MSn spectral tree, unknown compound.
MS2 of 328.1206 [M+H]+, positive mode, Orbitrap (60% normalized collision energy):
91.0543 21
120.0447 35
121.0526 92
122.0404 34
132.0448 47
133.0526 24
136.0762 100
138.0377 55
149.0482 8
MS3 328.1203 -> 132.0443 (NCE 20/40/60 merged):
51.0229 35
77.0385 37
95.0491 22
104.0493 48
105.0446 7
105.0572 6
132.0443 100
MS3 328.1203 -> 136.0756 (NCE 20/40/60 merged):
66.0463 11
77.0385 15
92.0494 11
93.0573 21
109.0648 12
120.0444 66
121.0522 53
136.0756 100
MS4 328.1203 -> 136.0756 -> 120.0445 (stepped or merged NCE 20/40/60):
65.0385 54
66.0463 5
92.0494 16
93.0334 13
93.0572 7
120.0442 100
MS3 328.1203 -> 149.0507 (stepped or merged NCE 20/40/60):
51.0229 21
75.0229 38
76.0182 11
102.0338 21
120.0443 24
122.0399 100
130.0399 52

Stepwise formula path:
C16H15FN5O2+ -(C8H9FN4O)-> C8H6NO+
C16H15FN5O2+ -(C8H5FN4O)-> C8H10NO+ -(CH4)-> C7H6NO+
Question: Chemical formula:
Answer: C16H14FN5O2
Question: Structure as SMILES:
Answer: COc1ccccc1NC(=O)Cn1nnc(-c2ccccc2F)n1
